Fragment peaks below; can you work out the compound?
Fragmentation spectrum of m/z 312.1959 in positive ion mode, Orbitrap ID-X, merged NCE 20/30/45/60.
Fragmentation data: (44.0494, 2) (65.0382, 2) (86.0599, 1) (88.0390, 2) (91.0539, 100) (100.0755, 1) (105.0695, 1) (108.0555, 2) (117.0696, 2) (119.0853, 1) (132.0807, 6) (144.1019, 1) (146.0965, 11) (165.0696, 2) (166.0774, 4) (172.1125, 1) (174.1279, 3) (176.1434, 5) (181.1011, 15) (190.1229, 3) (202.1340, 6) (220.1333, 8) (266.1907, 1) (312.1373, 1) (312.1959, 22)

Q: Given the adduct [M+H]+, what is the neutral mass? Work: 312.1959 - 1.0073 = 311.1886 Da.
Only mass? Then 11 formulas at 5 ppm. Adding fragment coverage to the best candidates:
C20H25NO2 +0.3 ppm, 96%
C13H25N7S -1.9 ppm, 83%
C15H26ClN5 +3.1 ppm, 77%
C17H26FNO3 -3.4 ppm, 83%
Only C20H25NO2 explains m/z 181.1011, assigning it to C14H13+; C13H25N7S does not.
Final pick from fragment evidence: C20H25NO2, at +0.3 ppm, RDBE 9.
Reading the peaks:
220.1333 C13H18NO2+, loss of toluene (C7H8)
181.1011 C14H13+, loss of C6H13NO2
176.1434 C12H18N+, loss of C8H8O2
174.1279 C12H16N+, loss of C8H10O2
146.0965 C10H12N+, loss of C10H14O2
132.0807 C9H10N+, loss of C11H16O2
91.0539 C7H7+, loss of C13H19NO2; benzyl/tropylium
Pretty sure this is N,N-dibenzylleucine, C20H25NO2, SMILES CC(C)CC(C(=O)O)N(Cc1ccccc1)Cc1ccccc1.
